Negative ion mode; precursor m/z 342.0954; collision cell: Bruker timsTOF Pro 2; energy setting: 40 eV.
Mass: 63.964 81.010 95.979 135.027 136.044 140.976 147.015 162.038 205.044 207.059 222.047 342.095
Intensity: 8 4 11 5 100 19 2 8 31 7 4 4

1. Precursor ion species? [M-H]-
2. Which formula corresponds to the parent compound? C14H21N3O3S2
3. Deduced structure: O=S(=O)(NC(C)(C)C)c1cnc(NC(=O)C2(C)C=CCC2)s1
